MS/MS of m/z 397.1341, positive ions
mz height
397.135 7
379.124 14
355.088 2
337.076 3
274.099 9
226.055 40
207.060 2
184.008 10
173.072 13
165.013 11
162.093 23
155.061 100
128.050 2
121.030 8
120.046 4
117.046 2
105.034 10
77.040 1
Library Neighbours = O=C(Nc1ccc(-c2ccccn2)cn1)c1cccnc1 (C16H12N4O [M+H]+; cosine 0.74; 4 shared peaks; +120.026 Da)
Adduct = [M+H]+
Candidate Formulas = C18H25N2O4PS (-1.1 ppm), C20H20N4O3S (+3.1 ppm), C10H26Cl2N6O6 (-5.7 ppm), C13H25Cl2F3N4O2 (-9.7 ppm); 169 CHNOPSFCl formulas within 10 ppm
Formula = C20H20N4O3S
Precursor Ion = C20H21N4O3S+
Neutral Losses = H2O (water) to 379.124
Smiles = CC(C)NS(=O)(=O)c1ccc(C(=O)Nc2ccc(-c3ccccn3)cn2)cc1
Instrument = Bruker timsTOF Pro 2
Collision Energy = 40 eV
Ccs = 205.6
